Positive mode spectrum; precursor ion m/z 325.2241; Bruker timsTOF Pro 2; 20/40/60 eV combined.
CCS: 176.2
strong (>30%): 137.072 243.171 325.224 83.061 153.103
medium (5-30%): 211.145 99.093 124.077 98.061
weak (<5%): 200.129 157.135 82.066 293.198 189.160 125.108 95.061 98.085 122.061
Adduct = [M+H]+
Formula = C16H28N4O3
Smiles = COCC(COC)N1CCN(C(=O)CCn2cc(C)cn2)CC1
